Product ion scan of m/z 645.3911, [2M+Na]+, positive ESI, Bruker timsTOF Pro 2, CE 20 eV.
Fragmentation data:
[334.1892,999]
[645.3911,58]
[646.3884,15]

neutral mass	311.1998
formula	C19H25N3O
